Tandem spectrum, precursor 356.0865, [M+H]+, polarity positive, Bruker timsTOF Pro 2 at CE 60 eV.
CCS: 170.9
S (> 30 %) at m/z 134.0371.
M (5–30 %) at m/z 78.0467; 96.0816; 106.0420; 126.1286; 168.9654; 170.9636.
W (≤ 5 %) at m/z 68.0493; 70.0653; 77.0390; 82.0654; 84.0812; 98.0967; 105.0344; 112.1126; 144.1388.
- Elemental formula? C16H22BrNO3
- Identify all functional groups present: carboxylic acid, alcohol, tertiary amine, benzene ring, pyrrolidine, aryl bromide
- What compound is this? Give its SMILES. CCCC1(CO)CCN(C(C(=O)O)c2ccccc2Br)C1
- What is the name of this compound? 2-(2-bromophenyl)-2-[3-(hydroxymethyl)-3-propylpyrrolidin-1-yl]acetic acid
